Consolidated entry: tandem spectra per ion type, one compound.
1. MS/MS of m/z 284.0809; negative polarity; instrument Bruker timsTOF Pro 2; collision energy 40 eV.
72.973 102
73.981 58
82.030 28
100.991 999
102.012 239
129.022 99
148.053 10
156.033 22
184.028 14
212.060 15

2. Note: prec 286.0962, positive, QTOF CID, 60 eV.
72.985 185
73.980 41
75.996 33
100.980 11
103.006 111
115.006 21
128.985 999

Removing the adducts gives 285.0882 from 284.0809 as [M-H]-; 285.0889 from 286.0962 as [M+H]+.
MolecularFormula: C12H16ClN3O3. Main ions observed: from the [M+H]+ precursor, 128.985 C4H2ClN2O+; 103.006 C3H4ClN2+. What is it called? 2-[1-(4-chloro-1-ethyl-1H-pyrazol-5-yl)-N-cyclobutylformamido]acetic acid. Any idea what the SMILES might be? CCn1ncc(Cl)c1C(=O)N(CC(=O)O)C1CCC1.
